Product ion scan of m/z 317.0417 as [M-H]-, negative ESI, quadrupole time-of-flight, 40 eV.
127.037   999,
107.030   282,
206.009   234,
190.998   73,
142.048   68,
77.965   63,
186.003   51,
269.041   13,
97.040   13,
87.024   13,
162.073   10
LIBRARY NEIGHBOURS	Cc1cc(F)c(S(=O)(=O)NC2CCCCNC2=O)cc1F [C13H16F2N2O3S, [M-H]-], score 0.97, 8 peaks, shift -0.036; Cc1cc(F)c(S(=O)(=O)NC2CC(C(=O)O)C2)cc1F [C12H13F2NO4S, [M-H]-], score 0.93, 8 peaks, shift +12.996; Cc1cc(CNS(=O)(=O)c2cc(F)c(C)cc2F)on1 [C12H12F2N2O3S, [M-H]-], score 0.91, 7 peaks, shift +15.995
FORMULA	C12H12F2N2O4S
PRECURSOR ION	C12H11F2N2O4S-
FRAGMENTS	190.998 C7H5F2O2S-, 186.003 C7H5FNO2S-, 127.037 C7H5F2-, 107.030 C7H4F-, 77.965 NO2S-
SMILES	Cc1cc(F)c(S(=O)(=O)NC2CCC(=O)NC2=O)cc1F
